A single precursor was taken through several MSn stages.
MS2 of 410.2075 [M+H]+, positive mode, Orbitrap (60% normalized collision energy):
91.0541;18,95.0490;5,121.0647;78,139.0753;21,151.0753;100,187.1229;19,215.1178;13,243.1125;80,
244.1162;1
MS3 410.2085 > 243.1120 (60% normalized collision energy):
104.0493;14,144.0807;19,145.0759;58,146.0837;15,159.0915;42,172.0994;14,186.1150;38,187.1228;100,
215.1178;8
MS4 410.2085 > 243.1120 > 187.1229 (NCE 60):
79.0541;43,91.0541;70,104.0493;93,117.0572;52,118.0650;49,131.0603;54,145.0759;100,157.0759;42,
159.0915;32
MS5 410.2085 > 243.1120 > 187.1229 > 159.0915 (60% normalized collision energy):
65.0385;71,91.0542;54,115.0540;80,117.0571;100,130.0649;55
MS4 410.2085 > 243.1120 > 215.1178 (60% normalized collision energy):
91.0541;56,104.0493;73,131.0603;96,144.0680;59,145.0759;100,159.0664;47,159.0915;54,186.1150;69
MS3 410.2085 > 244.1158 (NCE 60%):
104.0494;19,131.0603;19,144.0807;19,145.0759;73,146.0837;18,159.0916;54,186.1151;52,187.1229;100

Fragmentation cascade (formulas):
C23H28N3O4+ -(C9H13NO2)-> C14H15N2O2+ -(C2O2)-> C12H15N2+ -(C2H4)-> C10H11N2+
C23H28N3O4+ -(C9H13NO2)-> C14H15N2O2+ -(CO)-> C13H15N2O+
{"formula": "C23H27N3O4", "class": "Organic acids and derivatives > Carboxylic acids and derivatives > Amino acids, peptides, and analogues", "name": "N-[(2,4-DIMETHOXYPHENYL)METHYL]-5-METHYL-6-OXO-5H,6H,6AH,7H,8H,9H,10H-PYRIDO[1,2-A]QUINOXALINE-3-CARBOXAMIDE", "smiles": "COc1ccc(CNC(=O)c2ccc3c(c2)N(C)C(=O)C2CCCCN32)c(OC)c1"}
